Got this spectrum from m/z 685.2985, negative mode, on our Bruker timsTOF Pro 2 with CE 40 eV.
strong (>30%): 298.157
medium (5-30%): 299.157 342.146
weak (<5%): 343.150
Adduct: [2M-H]-
Formula: C18H21N3O4
Precursor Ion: C36H41N6O8-
Fragments: 342.146 C18H20N3O4-, 298.157 C17H20N3O2-
Smiles: O=C(CC1CCCCO1)NCc1cccc(-n2ccc(C(=O)O)n2)c1
